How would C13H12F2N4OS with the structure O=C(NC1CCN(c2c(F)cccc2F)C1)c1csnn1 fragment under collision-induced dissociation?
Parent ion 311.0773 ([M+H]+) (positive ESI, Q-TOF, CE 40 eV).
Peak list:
84.9745 : 0.508
126.0019 : 0.161
140.0315 : 1.000
142.0472 : 0.489
180.0627 : 0.490
182.0784 : 0.981
195.0734 : 0.216
197.0893 : 0.118
